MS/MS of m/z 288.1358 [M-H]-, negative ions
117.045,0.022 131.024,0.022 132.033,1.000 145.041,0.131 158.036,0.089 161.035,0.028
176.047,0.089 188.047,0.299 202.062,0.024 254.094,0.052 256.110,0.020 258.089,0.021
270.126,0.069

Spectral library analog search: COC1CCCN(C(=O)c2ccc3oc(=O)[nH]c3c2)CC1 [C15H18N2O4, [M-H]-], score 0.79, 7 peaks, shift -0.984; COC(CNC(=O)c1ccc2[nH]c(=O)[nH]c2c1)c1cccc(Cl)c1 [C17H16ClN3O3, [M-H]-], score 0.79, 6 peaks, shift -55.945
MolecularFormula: C15H19N3O3
Assigned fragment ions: 270.126 C15H16N3O2-; 254.094 C14H12N3O2-; 188.047 C9H6N3O2-; 176.047 C8H6N3O2-; 158.036 C8H4N3O-; 145.041 C8H5N2O-; 132.033 C7H4N2O-
Losses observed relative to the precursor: H2O (water) to 270.126
Deduced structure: CCC1(O)CCN(C(=O)c2ccc3[nH]c(=O)[nH]c3c2)CC1
Which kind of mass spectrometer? Bruker timsTOF Pro 2
Collision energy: 60 eV
CCS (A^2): 176.3
